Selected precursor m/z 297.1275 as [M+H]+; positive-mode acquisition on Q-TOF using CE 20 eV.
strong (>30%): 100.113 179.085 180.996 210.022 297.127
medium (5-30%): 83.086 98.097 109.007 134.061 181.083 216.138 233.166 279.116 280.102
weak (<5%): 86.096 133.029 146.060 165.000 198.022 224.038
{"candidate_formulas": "C14H20N2O3S (+2.6 ppm), C17H16F4 (+4.8 ppm), C13H23Cl2FN2 (-6.8 ppm); 32 CHNOPSFCl formulas within 10 ppm", "formula": "C14H20N2O3S", "fragments": "210.022 C9H8NO3S+; 180.996 C8H5O3S+; 100.113 C6H14N+", "groups": "primary amine; sulfonamide; benzene ring; furan", "smiles": "CCCCC(CN)NS(=O)(=O)c1cc2ccccc2o1", "name": "N-(1-aminohexan-2-yl)-1-benzofuran-2-sulfonamide"}
